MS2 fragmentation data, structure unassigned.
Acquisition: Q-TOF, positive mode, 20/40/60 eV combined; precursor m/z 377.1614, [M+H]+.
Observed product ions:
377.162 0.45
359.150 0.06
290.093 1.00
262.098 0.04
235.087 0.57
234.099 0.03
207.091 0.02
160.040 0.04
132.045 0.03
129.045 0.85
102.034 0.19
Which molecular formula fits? C21H20N4O3
Tentative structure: Cc1ccc(NC(=O)c2cnc3ccccc3n2)cc1C(=O)N1CCOCC1
